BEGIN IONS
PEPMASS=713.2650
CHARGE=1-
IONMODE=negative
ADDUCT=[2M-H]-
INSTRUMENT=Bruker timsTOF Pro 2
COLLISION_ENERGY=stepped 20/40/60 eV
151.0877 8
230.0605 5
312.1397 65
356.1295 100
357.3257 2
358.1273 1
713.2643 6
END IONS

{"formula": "C15H23N3O5S", "groups": "carboxylic acid, sulfonamide, pyrrolidine, pyrazole", "smiles": "CCC1C(C(=O)O)CCN1S(=O)(=O)c1cnn(C2CCOCC2)c1"}
